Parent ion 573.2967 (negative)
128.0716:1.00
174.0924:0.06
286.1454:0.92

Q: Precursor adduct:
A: [2M-H]-
Q: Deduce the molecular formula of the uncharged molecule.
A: C17H21NO3
Q: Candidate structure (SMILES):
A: C=CC(CC(=O)NC1CCCC1C(=O)O)c1ccccc1
Q: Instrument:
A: Bruker timsTOF Pro 2
Q: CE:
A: 40 eV
Q: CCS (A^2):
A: 239.5
